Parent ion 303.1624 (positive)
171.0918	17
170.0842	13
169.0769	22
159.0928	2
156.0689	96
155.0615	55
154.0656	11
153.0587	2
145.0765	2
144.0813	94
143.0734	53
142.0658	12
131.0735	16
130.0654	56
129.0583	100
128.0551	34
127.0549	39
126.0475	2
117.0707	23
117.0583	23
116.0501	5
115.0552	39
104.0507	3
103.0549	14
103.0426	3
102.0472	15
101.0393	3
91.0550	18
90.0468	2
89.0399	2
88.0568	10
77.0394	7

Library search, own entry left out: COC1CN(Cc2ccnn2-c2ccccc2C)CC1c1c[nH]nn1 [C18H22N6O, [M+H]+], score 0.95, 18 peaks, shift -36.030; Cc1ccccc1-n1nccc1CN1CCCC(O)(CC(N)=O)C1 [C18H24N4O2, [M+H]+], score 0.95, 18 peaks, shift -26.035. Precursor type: [M+H]+. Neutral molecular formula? C16H19FN4O. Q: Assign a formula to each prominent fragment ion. 171.0918 C11H11N2+; 170.0842 C11H10N2+; 154.0656 C11H8N+; 115.0552 C6H8FO+; 103.0549 C5H8FO+. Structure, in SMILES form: Cc1ccccc1-n1nccc1CN1CC(F)CC1C(N)=O. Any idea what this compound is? (2S,4R)-4-fluoro-1-{[1-(2-methylphenyl)-1H-pyrazol-5-yl]methyl}pyrrolidine-2-carboxamide. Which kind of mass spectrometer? Bruker timsTOF Pro 2. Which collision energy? 60 eV. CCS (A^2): 165.3.
